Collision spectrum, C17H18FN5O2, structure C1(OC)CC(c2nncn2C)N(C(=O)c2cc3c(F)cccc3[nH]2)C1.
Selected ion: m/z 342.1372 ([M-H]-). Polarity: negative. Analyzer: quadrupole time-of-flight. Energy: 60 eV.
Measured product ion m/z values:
'93.0202' '2'; '95.0362' '2'; '113.0262' '20'; '114.0345' '16' = C8H4N-; '133.0328' '60' = C8H4FN-; '134.0408' '100' = C8H5FN-; '159.0361' '5' = C9H4FN2-; '227.0632' '3' = C13H8FN2O-
Collision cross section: 180.6
